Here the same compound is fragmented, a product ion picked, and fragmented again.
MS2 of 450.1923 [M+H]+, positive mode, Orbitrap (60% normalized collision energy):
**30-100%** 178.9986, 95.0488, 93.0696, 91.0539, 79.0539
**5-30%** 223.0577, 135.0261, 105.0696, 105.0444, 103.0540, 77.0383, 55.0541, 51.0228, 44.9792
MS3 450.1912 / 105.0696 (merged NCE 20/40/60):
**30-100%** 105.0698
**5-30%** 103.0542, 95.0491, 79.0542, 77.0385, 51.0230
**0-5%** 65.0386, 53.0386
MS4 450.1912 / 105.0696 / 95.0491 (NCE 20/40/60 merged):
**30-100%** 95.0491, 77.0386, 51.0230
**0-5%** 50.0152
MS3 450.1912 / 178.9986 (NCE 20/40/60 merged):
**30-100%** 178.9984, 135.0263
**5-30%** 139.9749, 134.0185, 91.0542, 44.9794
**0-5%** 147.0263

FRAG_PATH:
C27H32NOS2+, minus C19H23NOS2 gives C8H9+
C27H32NOS2+, minus C18H25NO gives C9H7S2+
Molecular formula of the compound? C27H31NOS2
What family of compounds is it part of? Organoheterocyclic compounds > Bi- and oligothiophenes
Translate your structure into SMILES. CCN(CC=CC#CC(C)(C)C)Cc1cccc(OCc2cc(-c3ccsc3)cs2)c1
